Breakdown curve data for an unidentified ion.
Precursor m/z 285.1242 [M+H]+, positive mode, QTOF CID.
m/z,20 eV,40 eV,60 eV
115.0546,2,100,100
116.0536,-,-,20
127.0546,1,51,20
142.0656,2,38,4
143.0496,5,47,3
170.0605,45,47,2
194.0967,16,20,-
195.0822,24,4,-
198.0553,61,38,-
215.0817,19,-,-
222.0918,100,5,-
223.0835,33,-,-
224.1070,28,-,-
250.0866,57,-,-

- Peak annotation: 250.0866 C16H12NO2+, 215.0817 C12H11N2O2+, 198.0553 C12H8NO2+, 170.0605 C11H8NO+, 142.0656 C10H8N+
- Composition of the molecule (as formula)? C16H16N2O3
- Connectivity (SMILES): c1cccc2c1-c1onc(C(=O)NC3CCC3O)c1CC2
